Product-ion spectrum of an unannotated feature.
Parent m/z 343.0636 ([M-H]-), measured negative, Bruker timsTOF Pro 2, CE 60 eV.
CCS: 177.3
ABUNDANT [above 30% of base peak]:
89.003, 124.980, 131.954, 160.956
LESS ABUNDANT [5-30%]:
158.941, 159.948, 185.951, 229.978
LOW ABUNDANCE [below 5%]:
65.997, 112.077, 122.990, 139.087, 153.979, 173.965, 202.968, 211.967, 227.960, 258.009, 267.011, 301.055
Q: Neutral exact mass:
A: 344.0694
Q: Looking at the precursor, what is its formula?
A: C15H17Cl2N2O3-
Q: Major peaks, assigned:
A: 160.956 C6H3Cl2O-, 159.948 C6H2Cl2O-, 131.954 C5H2Cl2-, 124.980 C6H2ClO-, 89.003 C6HO-
Q: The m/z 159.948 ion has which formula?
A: C6H2Cl2O-
Q: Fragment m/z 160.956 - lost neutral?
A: C9H14N2O2
Q: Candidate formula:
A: C15H18Cl2N2O3
Q: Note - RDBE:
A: 7
Q: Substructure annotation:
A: amide, phenol, benzene ring, piperazine, aryl chloride
Q: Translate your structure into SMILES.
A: O=C(c1cc(Cl)cc(Cl)c1O)N1CCN(C(C)=O)CC1(C)C
